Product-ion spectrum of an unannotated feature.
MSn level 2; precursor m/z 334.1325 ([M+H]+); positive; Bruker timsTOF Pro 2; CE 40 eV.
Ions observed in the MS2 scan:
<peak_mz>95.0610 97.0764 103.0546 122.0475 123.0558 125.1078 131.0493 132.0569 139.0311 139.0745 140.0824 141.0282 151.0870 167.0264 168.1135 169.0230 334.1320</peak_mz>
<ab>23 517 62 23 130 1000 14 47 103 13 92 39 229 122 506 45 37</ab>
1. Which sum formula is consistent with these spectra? C17H20ClN3O2
2. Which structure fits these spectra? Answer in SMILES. c1ccc(Cl)c2c1C(NC(=O)c1c(C)nn(CC)c1C)CCO2
